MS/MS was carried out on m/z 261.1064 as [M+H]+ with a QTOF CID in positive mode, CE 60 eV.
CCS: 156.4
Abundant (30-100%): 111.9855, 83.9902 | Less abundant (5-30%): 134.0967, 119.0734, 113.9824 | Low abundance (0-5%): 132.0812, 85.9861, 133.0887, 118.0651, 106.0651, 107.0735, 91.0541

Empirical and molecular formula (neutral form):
C14H16N2OS
Propose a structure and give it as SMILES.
CC(C)c1ccc(N(C)C(=O)c2cscn2)cc1
